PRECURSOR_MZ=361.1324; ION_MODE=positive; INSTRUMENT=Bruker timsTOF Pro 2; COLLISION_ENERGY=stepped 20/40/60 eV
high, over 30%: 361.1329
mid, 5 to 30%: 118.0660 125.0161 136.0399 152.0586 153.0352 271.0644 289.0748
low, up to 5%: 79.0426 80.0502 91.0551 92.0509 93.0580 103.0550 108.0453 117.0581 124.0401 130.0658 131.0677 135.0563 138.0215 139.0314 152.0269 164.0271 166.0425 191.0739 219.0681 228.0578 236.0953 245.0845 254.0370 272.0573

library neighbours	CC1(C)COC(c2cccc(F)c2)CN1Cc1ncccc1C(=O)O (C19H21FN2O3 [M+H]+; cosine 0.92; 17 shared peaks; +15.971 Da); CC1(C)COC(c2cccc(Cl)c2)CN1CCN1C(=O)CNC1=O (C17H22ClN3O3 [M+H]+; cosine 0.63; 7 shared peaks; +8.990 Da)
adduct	[M+H]+
formula	C19H21ClN2O3
fragments	289.0748 C15H14ClN2O2+, 271.0644 C15H12ClN2O+, 136.0399 C7H6NO2+
smiles	CC1(C)COC(c2cccc(Cl)c2)CN1Cc1ncccc1C(=O)O
